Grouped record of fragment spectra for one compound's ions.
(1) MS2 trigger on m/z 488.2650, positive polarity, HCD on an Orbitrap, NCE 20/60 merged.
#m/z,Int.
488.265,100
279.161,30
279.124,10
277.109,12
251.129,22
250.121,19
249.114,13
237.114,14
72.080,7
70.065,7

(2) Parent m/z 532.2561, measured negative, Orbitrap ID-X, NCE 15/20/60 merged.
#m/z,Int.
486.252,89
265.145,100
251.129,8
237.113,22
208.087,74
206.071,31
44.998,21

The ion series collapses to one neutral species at 487.2577 from 488.2650 as [M+H]+; 487.2579 from 532.2561 as [M+HCOO]-.
Q: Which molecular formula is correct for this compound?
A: C28H33N5O3
Q: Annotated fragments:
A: from the [M+H]+ precursor, 279.161 C17H19N4+, 277.109 C16H13N4O+, 251.129 C15H15N4+, 249.114 C15H13N4+, 237.114 C14H13N4+
Q: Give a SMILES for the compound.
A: C(=O)(Cn1cc(-c2ccccc2)c2ncnc(N(CC)CC)c21)NCCc1ccc(OC)c(OC)c1
